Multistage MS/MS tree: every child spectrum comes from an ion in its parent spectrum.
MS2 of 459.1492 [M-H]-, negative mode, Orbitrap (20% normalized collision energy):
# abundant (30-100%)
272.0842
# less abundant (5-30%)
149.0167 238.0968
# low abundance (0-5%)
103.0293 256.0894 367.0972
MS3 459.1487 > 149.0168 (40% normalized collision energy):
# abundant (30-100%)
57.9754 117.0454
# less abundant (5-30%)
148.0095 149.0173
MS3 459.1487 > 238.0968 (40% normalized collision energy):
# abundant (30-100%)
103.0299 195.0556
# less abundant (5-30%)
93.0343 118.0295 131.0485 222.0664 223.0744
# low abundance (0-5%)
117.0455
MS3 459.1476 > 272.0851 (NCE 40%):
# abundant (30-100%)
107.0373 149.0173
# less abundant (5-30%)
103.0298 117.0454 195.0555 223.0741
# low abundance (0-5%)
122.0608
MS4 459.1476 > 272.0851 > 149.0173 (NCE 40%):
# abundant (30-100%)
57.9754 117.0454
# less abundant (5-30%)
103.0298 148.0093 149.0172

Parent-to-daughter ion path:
C25H23N4O3S- -(C18H18N2O3)-> C7H5N2S-
C25H23N4O3S- -(C11H11NO2S)-> C14H12N3O-
C25H23N4O3S- -(C11H9NO2)-> C14H14N3OS- -(C7H9NO)-> C7H5N2S-
Q: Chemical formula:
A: C25H24N4O3S
Q: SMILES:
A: COc1ccc(N2C(=O)C(CC(=O)Nc3cccc(C)c3)N(Cc3ccncc3)C2=S)cc1
